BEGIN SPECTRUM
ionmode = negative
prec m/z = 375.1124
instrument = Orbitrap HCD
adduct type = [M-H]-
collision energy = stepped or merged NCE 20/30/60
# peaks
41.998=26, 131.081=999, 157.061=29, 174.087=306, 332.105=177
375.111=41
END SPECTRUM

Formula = C17H20N4O4S
Smiles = NC(=O)NCCCC(NC(=O)Cc1csc(-c2ccccc2)n1)C(=O)O
